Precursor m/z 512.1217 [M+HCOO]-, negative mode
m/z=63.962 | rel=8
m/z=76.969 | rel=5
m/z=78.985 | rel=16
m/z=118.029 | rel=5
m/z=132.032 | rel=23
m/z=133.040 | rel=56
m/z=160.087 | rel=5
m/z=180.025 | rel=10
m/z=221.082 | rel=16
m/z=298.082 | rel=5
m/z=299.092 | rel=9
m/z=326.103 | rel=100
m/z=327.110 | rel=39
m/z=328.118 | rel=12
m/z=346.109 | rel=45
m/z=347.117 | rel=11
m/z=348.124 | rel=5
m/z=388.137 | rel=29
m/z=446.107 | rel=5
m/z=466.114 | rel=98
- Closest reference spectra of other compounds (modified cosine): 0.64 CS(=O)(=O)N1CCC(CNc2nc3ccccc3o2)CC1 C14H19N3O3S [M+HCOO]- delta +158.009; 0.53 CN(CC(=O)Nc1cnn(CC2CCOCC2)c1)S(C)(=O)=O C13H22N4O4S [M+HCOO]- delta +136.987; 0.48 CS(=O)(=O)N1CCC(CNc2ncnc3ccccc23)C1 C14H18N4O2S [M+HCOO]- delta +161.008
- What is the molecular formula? C20H20F3N5O3S
- Neutral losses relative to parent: CH2O2 (formic acid from the adduct) to 466.114
- Enter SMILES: CN(c1cccc(CNc2nc(Nc3ccc(O)cc3)ncc2C(F)(F)F)c1)S(C)(=O)=O
- MS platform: Orbitrap ID-X
- CE: stepped or merged NCE 15/20/60
